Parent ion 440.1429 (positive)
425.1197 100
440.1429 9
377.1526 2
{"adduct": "[M+H]+", "neutral_mass": "439.1354", "candidate_formulas": "C26H21N3O2S (+0.4 ppm), C12H24F3N5O7S (+1.8 ppm), C18H25N5O4S2 (+1.9 ppm), C15H24ClF2N7O2S (-2.9 ppm); 121 CHNOPSFCl formulas within 5 ppm", "formula": "C26H21N3O2S", "neutral_losses": "CH3 (a methyl radical) to 425.1197", "groups": "methoxy, benzene ring, pyridine, imidazole", "smiles": "c12ccc(-c3nc(-c4ccc([S+](C)[O-])cc4)[nH]c3-c3ccncc3)cc1ccc(OC)c2", "instrument": "Orbitrap ID-X", "collision_energy": "NCE 30"}
